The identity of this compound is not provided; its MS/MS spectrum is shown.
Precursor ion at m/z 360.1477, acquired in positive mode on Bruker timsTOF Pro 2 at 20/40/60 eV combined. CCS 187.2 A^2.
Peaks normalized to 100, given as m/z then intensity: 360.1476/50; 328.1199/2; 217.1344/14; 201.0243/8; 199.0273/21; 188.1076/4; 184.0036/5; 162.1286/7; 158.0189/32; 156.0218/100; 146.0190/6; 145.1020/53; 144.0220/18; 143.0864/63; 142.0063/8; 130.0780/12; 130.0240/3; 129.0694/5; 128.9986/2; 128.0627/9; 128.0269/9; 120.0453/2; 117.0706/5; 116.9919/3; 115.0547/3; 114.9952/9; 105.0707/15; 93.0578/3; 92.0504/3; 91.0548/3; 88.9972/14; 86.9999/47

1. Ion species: [M+H]+
2. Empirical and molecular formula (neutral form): C19H22ClN3O2
3. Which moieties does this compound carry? methoxy, urea, benzene ring, pyridine, aryl chloride
4. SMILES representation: COc1ncc(CNC(=O)N2CC(Cc3cccc(C)c3)C2)cc1Cl
